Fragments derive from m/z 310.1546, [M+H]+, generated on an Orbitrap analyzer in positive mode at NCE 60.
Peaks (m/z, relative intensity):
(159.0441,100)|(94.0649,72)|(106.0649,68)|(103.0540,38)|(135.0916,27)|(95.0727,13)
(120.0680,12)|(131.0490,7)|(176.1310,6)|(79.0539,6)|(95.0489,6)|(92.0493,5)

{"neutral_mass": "309.1477", "precursor_ion": "C18H20N3O2+", "fragments": "159.0441 C10H7O2+; 135.0916 C8H11N2+; 106.0649 C7H8N+; 103.0540 C8H7+; 94.0649 C6H8N+", "formula": "C18H19N3O2", "rdbe": "11", "groups": "amide, benzene ring, pyridine, furan", "smiles": "C(=O)(NCc1cccc(N(C)C)n1)c1oc2ccccc2c1C"}
